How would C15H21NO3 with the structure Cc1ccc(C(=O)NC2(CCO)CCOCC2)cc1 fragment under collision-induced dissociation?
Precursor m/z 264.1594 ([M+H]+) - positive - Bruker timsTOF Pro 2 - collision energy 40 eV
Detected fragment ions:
119.0496; 100 | 93.0707; 64 | 136.0766; 61 | 91.0548; 52
77.0393; 14 | 81.0704; 12 | 79.0550; 6
Collision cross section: 158.6
